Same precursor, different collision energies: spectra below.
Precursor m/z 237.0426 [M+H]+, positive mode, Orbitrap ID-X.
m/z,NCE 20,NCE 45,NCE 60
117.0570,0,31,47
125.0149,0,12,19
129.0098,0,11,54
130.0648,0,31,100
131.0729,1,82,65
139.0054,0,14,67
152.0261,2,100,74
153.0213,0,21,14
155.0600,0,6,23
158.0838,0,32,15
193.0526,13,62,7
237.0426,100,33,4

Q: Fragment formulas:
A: 193.0526 C10H10ClN2+, 158.0838 C10H10N2+, 155.0600 C10H7N2+, 125.0149 C7H6Cl+
Q: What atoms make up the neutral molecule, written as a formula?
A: C11H9ClN2O2
Q: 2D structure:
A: Cc1c(C(=O)O)cnn1-c1ccc(Cl)cc1
Q: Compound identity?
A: 1-(4-chlorophenyl)-5-methyl-1H-pyrazole-4-carboxylic acid
